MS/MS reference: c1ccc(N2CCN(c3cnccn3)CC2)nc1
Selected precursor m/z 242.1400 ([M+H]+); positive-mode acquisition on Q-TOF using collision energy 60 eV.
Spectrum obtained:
mz,intensity
131.061,5
122.072,20
121.077,28
119.061,9
107.060,2
104.049,5
95.061,22
94.065,11
93.058,3
92.050,2
80.050,5
79.031,30
78.034,100
77.039,2
CCS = 156.8
